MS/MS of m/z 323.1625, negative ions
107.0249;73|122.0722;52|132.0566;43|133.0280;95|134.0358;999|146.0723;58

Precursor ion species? [M-H]-
Monoisotopic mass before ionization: 324.1699
Elemental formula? C17H20N6O
Product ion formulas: 146.0723 C8H8N3-, 134.0358 C6H4N3O-, 133.0280 C6H3N3O-
Annotated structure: n1cccc2[nH]c(=O)n(C3CCN(c4cc(CC)ncn4)CC3)c12
Which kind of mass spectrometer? Orbitrap ID-X
CE: 60% (normalized)
